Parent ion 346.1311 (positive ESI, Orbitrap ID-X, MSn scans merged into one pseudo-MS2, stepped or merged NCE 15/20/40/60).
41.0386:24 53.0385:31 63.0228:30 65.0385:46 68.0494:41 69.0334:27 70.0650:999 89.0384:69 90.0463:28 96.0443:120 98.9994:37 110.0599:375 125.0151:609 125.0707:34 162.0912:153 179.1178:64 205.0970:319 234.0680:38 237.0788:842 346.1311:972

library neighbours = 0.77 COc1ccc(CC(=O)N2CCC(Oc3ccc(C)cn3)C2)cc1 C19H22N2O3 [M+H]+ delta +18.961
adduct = [M+H]+
formula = C18H20ClN3O2
fragments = 237.0788 C12H14ClN2O+; 205.0970 C11H13N2O2+; 125.0151 C7H6Cl+; 110.0599 C6H8NO+; 70.0650 C4H8N+
diagnostic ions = 125.0151 = chlorobenzyl, 70.0650 = pyrrolinium (proline/pyrrolidine immonium)
smiles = Cc1ccc(OC2CCN(C(=O)NCc3ccc(Cl)cc3)C2)nc1
